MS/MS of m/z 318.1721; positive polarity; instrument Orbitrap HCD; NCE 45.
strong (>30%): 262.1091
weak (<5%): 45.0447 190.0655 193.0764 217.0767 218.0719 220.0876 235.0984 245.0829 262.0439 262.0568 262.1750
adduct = [M+H]+
formula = C19H19N5
precursor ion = C19H20N5+
fragments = 262.1091 C15H12N5+
class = Naphthalenes
smiles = CC(C)(C)n1nc(-c2cccc3ccccc23)c2c(N)ncnc21
